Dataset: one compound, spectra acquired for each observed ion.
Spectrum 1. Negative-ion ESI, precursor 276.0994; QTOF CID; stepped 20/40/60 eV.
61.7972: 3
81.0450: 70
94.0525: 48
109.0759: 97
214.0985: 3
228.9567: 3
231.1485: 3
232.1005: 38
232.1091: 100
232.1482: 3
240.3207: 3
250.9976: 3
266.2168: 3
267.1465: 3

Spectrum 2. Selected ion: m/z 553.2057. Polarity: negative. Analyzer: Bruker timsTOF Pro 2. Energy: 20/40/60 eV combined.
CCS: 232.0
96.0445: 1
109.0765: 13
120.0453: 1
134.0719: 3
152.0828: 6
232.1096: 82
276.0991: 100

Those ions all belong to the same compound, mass 277.1067 from 276.0994 as [M-H]-; 277.1065 from 553.2057 as [2M-H]-.
Question: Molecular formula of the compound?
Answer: C13H15N3O4
Question: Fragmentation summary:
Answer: from the [2M-H]- precursor, 276.0991 C13H14N3O4-, 232.1096 C12H14N3O2-, 152.0828 C7H10N3O-, 109.0765 C6H9N2-
Question: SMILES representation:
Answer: CC(C)c1cc(C(=O)NCc2ccc(C(=O)O)o2)n[nH]1
